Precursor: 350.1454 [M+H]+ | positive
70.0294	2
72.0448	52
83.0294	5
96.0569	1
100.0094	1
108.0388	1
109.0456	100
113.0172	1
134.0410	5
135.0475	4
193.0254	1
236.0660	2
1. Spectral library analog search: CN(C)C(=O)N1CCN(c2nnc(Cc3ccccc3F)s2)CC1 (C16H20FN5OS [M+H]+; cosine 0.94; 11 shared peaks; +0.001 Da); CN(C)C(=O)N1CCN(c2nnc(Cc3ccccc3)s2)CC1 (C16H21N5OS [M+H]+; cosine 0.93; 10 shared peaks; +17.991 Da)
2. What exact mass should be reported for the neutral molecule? 349.1373
3. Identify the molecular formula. C16H20FN5OS
4. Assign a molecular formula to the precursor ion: C16H21FN5OS+
5. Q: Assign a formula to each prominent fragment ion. 109.0456 C7H6F+; 72.0448 C3H6NO+
6. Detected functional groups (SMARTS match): urea, benzene ring, piperazine, aryl fluoride
7. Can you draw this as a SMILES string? n1nc(N2CCN(C(=O)N(C)C)CC2)sc1Cc1ccc(F)cc1
8. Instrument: Bruker timsTOF Pro 2
9. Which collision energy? 60 eV
10. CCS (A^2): 181.8
